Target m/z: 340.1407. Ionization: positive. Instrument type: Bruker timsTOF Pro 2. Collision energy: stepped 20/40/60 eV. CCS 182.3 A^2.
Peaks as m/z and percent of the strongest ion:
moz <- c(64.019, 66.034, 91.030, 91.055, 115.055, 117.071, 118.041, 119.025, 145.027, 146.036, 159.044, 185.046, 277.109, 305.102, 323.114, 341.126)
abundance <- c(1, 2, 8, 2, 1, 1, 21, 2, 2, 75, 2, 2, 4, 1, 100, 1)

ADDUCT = [M+H]+
NEUTRAL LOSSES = H3N (ammonia) to 323.114
FORMULA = C17H17N5O3
RDBE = 12
GROUPS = amide, alcohol, benzene ring, pyrazole, pyrimidine
SMILES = NC(=O)c1cnn2c(C(=O)NCC(O)Cc3ccccc3)ccnc12
NAME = N7-(2-hydroxy-3-phenylpropyl)pyrazolo[1,5-a]pyrimidine-3,7-dicarboxamide
